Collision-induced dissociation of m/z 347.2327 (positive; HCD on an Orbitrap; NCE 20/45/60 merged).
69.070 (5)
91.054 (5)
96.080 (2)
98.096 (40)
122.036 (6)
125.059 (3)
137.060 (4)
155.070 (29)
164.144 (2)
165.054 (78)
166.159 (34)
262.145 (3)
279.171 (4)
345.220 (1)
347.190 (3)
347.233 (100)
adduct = [M+H]+
candidate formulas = C18H32F2N2S (0.0 ppm), C20H30N2O3 (-0.6 ppm), C15H31ClN6O (+1.8 ppm), C17H31FN2O4 (-3.9 ppm); 10 CHNOPSFCl formulas within 5 ppm
formula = C20H30N2O3
fragments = 166.159 C11H20N+, 165.054 C9H9O3+, 98.096 C6H12N+
groups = amide; methoxy; tertiary amine; benzene ring; piperidine
smiles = COc1cc(OC)cc(C(=O)NCC2CCN(C3CCCC3)CC2)c1
